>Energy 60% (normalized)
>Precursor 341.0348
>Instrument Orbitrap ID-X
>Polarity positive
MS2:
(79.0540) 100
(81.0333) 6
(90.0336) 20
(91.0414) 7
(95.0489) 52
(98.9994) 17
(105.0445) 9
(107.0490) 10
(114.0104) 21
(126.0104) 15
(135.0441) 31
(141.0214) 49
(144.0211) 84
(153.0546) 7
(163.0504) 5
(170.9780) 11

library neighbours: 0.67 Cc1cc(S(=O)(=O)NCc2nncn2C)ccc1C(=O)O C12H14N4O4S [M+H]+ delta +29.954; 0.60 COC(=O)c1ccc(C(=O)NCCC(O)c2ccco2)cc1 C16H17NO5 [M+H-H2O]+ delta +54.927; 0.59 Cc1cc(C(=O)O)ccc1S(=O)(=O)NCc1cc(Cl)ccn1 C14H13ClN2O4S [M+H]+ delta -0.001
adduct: [M+H]+
neutral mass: 340.0285
candidate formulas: C10H12O13 (-0.8 ppm), C9H13ClF4N2O3S (+1.1 ppm), C17H10Cl2N4 (-2.1 ppm), C14H13ClN2O4S (-2.7 ppm); 70 CHNOPSFCl formulas within 5 ppm
formula: C14H13ClN2O4S
smiles: C(NS(=O)(=O)c1ccc(C(=O)O)c(C)c1)c1cc(Cl)ccn1
